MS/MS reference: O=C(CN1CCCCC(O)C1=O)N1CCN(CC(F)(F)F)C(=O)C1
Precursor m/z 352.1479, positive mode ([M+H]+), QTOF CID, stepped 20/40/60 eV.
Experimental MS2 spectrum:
# tall, >30%
114.092 [C6H12NO+] 142.087 [C7H12NO2+] 170.082
# medium, 5-30%
70.065 [C4H8N+] 85.065 [C5H9O+]
# short, <5%
67.054 [C5H7+] 96.082 [C6H10N+]
Collision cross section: 171.5
